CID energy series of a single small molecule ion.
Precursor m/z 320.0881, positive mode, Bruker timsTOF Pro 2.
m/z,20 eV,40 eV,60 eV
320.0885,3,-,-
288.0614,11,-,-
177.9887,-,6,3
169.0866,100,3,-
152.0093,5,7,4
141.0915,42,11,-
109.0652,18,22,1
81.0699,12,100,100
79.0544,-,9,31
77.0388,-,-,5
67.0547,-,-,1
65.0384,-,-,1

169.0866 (C9H13O3+) rules the low-energy spectrum, and 81.0699 (C6H9+) rules the high-energy one.
Precursor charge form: [M+H]+
Main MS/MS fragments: 288.0614 C11H12F2N3O2S+; 169.0866 C9H13O3+; 141.0915 C8H13O2+; 109.0652 C7H9O+; 81.0699 C6H9+; 79.0544 C6H7+
Suggest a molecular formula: C12H15F2N3O3S
Proposed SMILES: N(C(=O)C1CCCC(C(=O)OC)C1)c1nnc(C(F)F)s1
Assigned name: methyl 3-{[5-(difluoromethyl)-1,3,4-thiadiazol-2-yl]carbamoyl}cyclohexane-1-carboxylate
